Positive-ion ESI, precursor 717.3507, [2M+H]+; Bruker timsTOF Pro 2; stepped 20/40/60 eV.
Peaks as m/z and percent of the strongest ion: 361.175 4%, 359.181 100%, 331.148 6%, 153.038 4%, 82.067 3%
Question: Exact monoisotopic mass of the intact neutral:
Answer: 358.1715
Question: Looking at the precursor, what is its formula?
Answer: C40H53N4O4S2+
Question: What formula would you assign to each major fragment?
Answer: 153.038 C8H9OS+, 82.067 C5H8N+
Question: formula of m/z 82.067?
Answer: C5H8N+
Question: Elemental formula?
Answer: C20H26N2O2S
Question: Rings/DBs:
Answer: 9
Question: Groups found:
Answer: amide, thiophene
Question: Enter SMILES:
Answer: CCc1c(C(=O)N2CC3(C2)CN(C(=O)C2CC24CCC4)C3)csc1C
